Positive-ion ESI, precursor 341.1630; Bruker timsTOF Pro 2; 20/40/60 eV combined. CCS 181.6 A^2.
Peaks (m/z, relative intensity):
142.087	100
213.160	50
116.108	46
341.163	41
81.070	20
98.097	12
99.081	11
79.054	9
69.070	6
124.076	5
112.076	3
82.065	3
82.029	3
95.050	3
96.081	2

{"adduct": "[M+H]+", "formula": "C17H25ClN2O3", "smiles": "CCC(CNC(=O)N1CCC(CO)CC1)Oc1ccccc1Cl", "name": "N-[2-(2-chlorophenoxy)butyl]-4-(hydroxymethyl)piperidine-1-carboxamide"}
